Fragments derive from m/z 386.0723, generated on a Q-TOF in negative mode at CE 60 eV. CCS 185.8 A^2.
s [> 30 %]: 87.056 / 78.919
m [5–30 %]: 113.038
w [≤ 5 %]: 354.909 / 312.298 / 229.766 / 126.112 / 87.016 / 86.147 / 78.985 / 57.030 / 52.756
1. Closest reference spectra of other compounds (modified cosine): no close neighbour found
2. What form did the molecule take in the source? [M+HCOO]-
3. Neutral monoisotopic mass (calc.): 341.0739
4. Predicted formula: C14H20BrN3O2
5. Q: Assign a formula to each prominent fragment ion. 113.038 C4H5N2O2-; 87.056 C3H7N2O-; 78.919 Br-
6. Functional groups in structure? amide; urea; benzene ring; aryl bromide
7. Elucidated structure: CNC(=O)CNC(=O)NCC(C)(C)c1cccc(Br)c1
8. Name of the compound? 2-({[2-(3-bromophenyl)-2-methylpropyl]carbamoyl}amino)-N-methylacetamide
